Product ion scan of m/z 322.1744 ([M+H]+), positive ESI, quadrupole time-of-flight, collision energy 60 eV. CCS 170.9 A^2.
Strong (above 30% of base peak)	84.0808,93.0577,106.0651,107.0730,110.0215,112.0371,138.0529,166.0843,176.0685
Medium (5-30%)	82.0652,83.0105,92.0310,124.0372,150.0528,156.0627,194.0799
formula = C14H22F3N3O2
smiles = O=C(NC1CCCCNC1=O)C1CCN(CC(F)(F)F)CC1
